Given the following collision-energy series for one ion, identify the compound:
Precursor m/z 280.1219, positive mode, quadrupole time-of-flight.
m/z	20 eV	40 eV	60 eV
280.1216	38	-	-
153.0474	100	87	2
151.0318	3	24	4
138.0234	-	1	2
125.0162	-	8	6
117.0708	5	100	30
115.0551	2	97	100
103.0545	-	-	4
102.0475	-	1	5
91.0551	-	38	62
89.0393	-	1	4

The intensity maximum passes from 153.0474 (C9H10Cl+) at low energy to 115.0551 (C9H7+) at high energy.
Question: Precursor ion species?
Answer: [M+H]+
Question: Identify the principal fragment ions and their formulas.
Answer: 153.0474 C9H10Cl+; 151.0318 C9H8Cl+; 117.0708 C9H9+; 115.0551 C9H7+; 91.0551 C7H7+
Question: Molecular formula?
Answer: C14H18ClN3O
Question: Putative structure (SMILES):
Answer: CCCc1nnc(NCc2c(Cl)cccc2CC)o1
